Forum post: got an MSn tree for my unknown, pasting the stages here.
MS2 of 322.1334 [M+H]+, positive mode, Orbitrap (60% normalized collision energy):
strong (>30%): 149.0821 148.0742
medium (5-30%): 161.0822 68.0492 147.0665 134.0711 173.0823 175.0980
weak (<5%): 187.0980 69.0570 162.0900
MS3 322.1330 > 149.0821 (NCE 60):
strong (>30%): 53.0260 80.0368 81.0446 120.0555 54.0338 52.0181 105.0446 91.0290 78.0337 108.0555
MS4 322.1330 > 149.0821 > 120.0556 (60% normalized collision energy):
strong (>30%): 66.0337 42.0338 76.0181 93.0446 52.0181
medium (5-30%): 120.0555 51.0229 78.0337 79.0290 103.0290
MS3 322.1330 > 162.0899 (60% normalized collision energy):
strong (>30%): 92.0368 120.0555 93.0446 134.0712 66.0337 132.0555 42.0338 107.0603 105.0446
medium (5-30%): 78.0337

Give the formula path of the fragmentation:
C14H20N5O2S+ -(C7H11NO2S)-> C7H9N4+ -(CH3N)-> C6H6N3+
C14H20N5O2S+ -(C6H10NO2S)-> C8H10N4+
{"formula": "C14H19N5O2S", "smiles": "Cc1cc2c(N3CCN(S(=O)(=O)C4CC4)CC3)nccn2n1", "name": "1-(cyclopropanesulfonyl)-4-{2-methylpyrazolo[1,5-a]pyrazin-4-yl}piperazine"}
